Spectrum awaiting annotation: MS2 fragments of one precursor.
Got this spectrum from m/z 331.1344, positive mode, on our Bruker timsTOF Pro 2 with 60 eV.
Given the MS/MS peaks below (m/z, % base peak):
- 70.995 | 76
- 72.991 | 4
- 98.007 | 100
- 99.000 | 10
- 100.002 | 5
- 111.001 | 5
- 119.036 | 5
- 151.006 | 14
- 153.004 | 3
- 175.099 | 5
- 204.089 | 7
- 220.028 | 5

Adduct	[M+H]+
Formula	C15H18N6OS
Groups	amide; thiazole; pyrimidine
Smiles	CN(Cc1cscn1)C(=O)c1cc(C(C)(C)C)n2ncnc2n1
